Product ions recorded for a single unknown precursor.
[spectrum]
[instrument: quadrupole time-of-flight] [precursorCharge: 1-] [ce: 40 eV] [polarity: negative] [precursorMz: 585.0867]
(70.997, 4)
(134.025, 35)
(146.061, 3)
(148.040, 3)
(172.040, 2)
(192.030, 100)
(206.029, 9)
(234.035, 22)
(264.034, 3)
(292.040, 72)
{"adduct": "[2M-H]-", "formula": "C12H11N3O4S", "groups": "carboxylic acid; amide; benzene ring", "smiles": "Cc1nnsc1C(=O)Nc1cccc(OCC(=O)O)c1"}
